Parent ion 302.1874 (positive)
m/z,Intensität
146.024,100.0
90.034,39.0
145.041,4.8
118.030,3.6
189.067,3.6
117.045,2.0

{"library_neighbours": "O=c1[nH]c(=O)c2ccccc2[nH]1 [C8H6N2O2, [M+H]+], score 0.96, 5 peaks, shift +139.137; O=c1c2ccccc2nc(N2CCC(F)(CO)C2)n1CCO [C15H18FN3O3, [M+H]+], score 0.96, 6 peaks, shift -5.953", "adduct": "[M+H]+", "formula": "C17H23N3O2", "fragments": "189.067 C10H9N2O2+; 145.041 C8H5N2O+", "smiles": "CC1CCCCN(c2nc3ccccc3c(=O)n2CCO)C1", "instrument": "Bruker timsTOF Pro 2", "collision_energy": "60 eV"}
